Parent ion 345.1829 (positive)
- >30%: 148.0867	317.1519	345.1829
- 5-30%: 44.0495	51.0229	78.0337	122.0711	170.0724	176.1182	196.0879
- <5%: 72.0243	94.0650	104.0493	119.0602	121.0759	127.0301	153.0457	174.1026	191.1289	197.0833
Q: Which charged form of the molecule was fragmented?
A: [M+H]+
Q: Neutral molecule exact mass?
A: 344.1761
Q: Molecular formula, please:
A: C17H21FN6O
Q: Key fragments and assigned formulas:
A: 317.1519 C15H18FN6O+, 170.0724 C7H9FN3O+, 148.0867 C8H10N3+
Q: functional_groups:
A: piperazine, pyrimidine, aryl fluoride
Q: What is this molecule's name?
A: 2-[4-(6-cyclobutylpyrimidin-4-yl)piperazin-1-yl]-5-fluoro-6-methyl-3,4-dihydropyrimidin-4-one
Q: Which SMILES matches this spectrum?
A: Cc1nc(N2CCN(c3cc(C4CCC4)ncn3)CC2)[nH]c(=O)c1F
Q: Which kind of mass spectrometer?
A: Orbitrap ID-X, MSn scans merged into one pseudo-MS2
Q: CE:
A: stepped or merged NCE 20/40/45/60
